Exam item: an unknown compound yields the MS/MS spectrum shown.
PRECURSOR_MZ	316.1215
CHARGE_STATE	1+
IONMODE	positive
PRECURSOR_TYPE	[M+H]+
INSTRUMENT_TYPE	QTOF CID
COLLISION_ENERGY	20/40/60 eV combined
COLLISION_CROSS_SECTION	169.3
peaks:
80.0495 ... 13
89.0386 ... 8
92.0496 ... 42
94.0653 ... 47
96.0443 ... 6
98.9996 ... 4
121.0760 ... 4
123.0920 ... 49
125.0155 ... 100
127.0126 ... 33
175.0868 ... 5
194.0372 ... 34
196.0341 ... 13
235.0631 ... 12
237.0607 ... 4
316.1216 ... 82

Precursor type [M+H]+; M(neutral) = 316.1215 - 1.0073 = 315.1142 Da.
formula_candidates=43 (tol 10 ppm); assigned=C17H18ClN3O; error=+1.2 ppm; rdbe=10
Can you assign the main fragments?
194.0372 C10H9ClNO+, loss of C7H10N2
125.0155 C7H6Cl+, loss of C10H13N3O; chlorobenzyl
123.0920 C7H11N2+, loss of C10H8ClNO
94.0653 C6H8N+, loss of C11H11ClN2O
92.0496 C6H6N+, loss of C11H13ClN2O
With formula C17H18ClN3O, the structure that explains the spectrum is CN1C(=O)CC(NCc2cccc(Cl)c2)C1c1cccnc1.
